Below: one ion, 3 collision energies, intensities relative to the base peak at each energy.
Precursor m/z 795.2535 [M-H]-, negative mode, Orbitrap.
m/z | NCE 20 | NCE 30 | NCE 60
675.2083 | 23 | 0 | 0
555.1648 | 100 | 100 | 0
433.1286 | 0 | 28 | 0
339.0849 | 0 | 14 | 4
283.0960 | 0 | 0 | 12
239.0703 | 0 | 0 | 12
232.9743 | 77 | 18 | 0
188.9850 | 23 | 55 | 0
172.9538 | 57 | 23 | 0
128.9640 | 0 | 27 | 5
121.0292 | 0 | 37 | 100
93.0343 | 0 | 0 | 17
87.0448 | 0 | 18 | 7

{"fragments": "433.1286 C25H21O7-; 283.0960 C17H15O4-; 239.0703 C15H11O3-; 121.0292 C7H5O2-; 93.0343 C6H5O-; 87.0448 C4H7O2-", "formula": "C40H44O17", "class": "Stilbenes / Stilbene glycosides", "smiles": "OCC1OC(c2c(O)cc(C3C(c4ccc(O)cc4)OC(c4ccc(O)cc4)C3c3cc(O)c(C4OC(CO)C(O)C(O)C4O)c(O)c3)cc2O)C(O)C(O)C1O", "name": "challenge-187"}
